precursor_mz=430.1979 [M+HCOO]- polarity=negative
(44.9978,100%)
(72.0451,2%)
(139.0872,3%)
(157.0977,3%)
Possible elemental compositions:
C21H27N3O4 (-1.2 ppm), C15H28N7O3P (+1.5 ppm), C12H26F3N9S (+3.4 ppm), C16H30F3N3O2S (-3.6 ppm); 30 CHNOPSFCl formulas within 5 ppm
Which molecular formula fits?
C21H27N3O4
Ring/double-bond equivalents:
10
Functional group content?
amide; alcohol; methoxy; urea; benzene ring; pyrrolidine
SMILES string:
CNC(=O)CC1CN(C(=O)NCCc2ccc(OC)c3ccccc23)CC1O
MS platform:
Orbitrap ID-X
Which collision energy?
60% (normalized)
